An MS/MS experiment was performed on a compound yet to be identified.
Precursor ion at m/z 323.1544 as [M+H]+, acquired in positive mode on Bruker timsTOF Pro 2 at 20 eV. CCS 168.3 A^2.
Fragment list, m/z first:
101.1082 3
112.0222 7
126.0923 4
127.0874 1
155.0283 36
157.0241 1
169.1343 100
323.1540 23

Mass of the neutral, [M+H]+ basis: 323.1544 - 1.0073 = 322.1471 Da
Against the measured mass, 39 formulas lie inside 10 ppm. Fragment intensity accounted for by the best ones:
C12H23FN4O3S -1.1 ppm, 100%
C15H22N4O2S +2.4 ppm, 99%
C13H27N2O3PS -2.7 ppm, 100%
Rather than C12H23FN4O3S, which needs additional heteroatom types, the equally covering C15H22N4O2S is selected (+2.4 ppm, RDBE 7).
Breaking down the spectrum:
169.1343 C9H17N2O+, loss of C6H6N2OS
155.0283 C6H7N2OS+, loss of C9H16N2O
126.0923 C7H12NO+, loss of C8H11N3OS
112.0222 C5H6NS+, loss of C10H17N3O2
Correct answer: Cc1cnc(CNC(=O)N2CCCN(C(=O)C3CC3)CC2)s1 with formula C15H22N4O2S
Caveat: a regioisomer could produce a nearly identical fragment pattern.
